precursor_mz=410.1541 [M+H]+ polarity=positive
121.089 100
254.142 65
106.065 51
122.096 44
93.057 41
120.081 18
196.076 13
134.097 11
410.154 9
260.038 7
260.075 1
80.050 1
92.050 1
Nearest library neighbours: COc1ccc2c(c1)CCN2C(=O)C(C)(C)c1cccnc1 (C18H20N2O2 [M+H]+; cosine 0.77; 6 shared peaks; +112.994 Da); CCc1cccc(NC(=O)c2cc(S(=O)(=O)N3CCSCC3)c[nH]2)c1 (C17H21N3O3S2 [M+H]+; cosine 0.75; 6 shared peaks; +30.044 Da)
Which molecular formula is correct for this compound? C22H23N3O3S
Assign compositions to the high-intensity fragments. 260.038 C13H10NO3S+, 254.142 C16H18N2O+, 134.097 C9H12N+, 122.096 C8H12N+, 121.089 C8H11N+, 120.081 C8H10N+, 106.065 C7H8N+, 93.057 C6H7N+
Canonical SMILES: CC(C)(CNC(=O)c1ccc(S(=O)(=O)Nc2ccccc2)cc1)c1ccncc1
Instrument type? Bruker timsTOF Pro 2
Energy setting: 40 eV
Collision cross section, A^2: 206.2
